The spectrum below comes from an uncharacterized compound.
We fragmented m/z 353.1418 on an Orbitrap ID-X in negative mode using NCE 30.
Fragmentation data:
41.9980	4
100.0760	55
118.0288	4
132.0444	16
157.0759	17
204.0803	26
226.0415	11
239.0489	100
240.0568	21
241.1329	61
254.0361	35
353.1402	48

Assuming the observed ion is [M-H]-, M is 353.1418 + 1.0073 = 354.1491 Da.
We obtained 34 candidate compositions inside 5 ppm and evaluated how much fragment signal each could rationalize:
C9H17F3N10O2 +0.8 ppm, 87%
C11H23FN6O4S +1.5 ppm, 79%
C21H23ClN2O -2.3 ppm, 100%
C22H18N4O +2.9 ppm, 87%
The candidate C21H23ClN2O wins on explained fragment intensity; error -2.3 ppm, RDBE 11.
Given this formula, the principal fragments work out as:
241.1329 C15H17N2O-, loss of C6H5Cl
240.0568 C15H11ClN-, loss of C6H11NO
204.0803 C15H10N-, loss of C6H12ClNO
157.0759 C10H9N2-, loss of C11H13ClO
100.0760 C5H10NO-, loss of C16H12ClN
41.9980 CNO-, loss of C20H22ClN; cyanate
Compound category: Indoles and derivatives / Indoles
Everything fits c1cccc2[nH]cc(C(CNC(=O)CC(C)C)c3ccccc3Cl)c12, a C21H23ClN2O molecule.
